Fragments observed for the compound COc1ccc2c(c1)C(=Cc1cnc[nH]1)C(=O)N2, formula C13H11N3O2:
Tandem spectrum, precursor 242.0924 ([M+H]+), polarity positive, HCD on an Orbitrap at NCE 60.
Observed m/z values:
strong (>30%): 171.0792 [C10H9N3+] 199.0743 226.0616 [C12H8N3O2+]
medium (5-30%): 107.0489 [C7H7O+] 119.0602 144.0681 158.0600 [C10H8NO+] 170.0714 [C10H8N3+] 172.0632 185.0711 [C11H9N2O+] 198.0664 [C11H8N3O+] 227.0695 [C12H9N3O2+]
